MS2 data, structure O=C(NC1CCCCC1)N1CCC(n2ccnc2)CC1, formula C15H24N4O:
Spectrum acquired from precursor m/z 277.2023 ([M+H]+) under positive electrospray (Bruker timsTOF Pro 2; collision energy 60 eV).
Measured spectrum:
67.0421 (21, C4H5N+), 69.0454 (184, C3H5N2+), 82.0660 (95, C5H8N+), 83.0865 (64, C6H11+), 84.0818 (999, C5H10N+), 95.0588 (20, C5H7N2+), 97.0775 (20, C5H9N2+), 98.0987 (27)
